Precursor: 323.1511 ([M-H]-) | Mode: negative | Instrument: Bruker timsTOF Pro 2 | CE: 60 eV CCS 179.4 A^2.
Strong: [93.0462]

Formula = C18H20N4O2
Precursor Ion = C18H19N4O2-
Name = 3-(1-benzoylpiperidin-3-yl)-1-(pyridin-4-yl)urea
Smiles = O=C(Nc1ccncc1)NC1CCCN(C(=O)c2ccccc2)C1
